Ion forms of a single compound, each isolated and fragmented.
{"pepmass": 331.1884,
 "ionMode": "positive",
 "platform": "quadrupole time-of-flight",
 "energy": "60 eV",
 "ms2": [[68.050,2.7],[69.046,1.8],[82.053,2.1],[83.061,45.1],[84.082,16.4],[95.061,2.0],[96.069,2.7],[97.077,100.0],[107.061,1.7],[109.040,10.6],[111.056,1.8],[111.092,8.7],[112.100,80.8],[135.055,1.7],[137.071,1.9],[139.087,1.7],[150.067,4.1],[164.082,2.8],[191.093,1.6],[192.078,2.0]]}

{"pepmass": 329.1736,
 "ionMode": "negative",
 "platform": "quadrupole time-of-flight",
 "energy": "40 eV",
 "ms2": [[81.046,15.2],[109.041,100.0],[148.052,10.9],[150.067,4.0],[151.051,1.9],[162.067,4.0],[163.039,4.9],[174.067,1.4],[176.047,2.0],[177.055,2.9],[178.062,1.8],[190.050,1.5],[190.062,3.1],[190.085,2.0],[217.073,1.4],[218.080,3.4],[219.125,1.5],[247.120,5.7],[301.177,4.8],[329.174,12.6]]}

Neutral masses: 330.1811 from 331.1884 as [M+H]+, 330.1809 from 329.1736 as [M-H]-.
1. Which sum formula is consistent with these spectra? C16H22N6O2
2. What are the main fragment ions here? from the [M+H]+ precursor, 112.100 C6H12N2+, 109.040 C5H5N2O+, 97.077 C5H9N2+, 84.082 C5H10N+, 83.061 C4H7N2+
3. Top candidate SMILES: CCN1CCN(C(=O)c2cc(C)nc(O)n2)CC1c1nccn1C
4. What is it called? 4-[4-ethyl-3-(1-methyl-1H-imidazol-2-yl)piperazine-1-carbonyl]-6-methylpyrimidin-2-ol
